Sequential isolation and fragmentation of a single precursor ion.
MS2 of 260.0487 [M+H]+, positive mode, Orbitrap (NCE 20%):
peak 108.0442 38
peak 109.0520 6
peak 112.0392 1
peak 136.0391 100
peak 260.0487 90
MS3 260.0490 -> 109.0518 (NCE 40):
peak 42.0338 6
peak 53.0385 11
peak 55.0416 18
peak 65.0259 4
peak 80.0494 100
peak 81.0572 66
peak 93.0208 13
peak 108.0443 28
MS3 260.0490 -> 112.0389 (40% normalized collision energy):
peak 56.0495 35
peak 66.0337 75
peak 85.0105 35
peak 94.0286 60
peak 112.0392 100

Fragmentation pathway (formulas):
C12H10N3O2S+ -(C6H3N2OS)-> C6H7NO+
FORMULA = C12H9N3O2S
SMILES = Cn1c(-c2nc(-c3ccsc3)no2)cccc1=O
